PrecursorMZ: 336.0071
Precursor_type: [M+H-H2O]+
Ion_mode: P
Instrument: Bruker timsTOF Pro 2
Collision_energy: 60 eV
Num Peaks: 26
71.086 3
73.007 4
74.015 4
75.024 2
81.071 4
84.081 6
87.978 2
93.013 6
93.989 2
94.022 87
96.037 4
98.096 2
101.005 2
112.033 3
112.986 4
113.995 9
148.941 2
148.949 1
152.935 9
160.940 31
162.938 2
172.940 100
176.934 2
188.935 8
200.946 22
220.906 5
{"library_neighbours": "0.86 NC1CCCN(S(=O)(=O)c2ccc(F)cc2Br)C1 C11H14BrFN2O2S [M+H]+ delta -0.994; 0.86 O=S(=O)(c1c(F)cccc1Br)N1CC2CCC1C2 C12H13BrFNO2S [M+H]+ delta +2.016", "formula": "C12H17BrFNO3S", "smiles": "CCN(CC(C)(C)O)S(=O)(=O)c1ccc(F)cc1Br"}
